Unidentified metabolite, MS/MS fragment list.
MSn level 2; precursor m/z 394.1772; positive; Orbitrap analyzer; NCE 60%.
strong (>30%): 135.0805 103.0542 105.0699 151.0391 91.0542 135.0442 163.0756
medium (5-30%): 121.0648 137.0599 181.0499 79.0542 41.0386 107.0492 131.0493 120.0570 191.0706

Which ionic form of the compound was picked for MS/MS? [M+H]+
Molecular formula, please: C22H23N3O4
Predicted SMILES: c1ccc(Cc2noc(C(C)NC(=O)c3ccc(OC)cc3OCC=C)n2)cc1
